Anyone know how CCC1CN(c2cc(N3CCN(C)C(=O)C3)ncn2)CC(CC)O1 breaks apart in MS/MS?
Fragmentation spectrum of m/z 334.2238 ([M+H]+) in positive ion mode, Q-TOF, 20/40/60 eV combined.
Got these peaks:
<334.2256, 100>
<263.1850, 20>
<262.1668, 18>
<249.1716, 11>
<191.1294, 7>
<149.0831, 6>
<220.1199, 6>
<316.2141, 4>
